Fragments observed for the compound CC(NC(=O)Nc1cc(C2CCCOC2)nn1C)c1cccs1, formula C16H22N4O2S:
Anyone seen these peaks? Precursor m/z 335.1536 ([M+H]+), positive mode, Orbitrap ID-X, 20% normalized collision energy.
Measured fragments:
large [over 30%]:
208.1083 [C10H14N3O2+], 335.1541 [C16H23N4O2S+], 111.0263 [C6H7S+], 182.1290 [C9H16N3O+]
medium [5 to 30%]:
225.1351 [C10H17N4O2+], 251.1505 [C12H19N4O2+]
